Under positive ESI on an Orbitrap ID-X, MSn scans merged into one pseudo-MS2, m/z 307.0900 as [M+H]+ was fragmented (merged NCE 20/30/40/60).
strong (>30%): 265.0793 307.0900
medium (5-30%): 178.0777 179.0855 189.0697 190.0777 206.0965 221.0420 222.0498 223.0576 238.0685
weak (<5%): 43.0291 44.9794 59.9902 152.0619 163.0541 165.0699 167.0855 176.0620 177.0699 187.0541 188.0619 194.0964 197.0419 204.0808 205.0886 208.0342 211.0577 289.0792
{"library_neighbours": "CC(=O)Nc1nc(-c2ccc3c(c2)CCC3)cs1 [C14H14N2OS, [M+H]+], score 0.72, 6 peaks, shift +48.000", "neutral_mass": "306.0827", "formula": "C18H14N2OS", "precursor_ion": "C18H15N2OS+", "fragments": "265.0793 C16H13N2S+", "smiles": "c1cccc2c1-c1ccc(-c3csc(NC(C)=O)n3)cc1C2"}
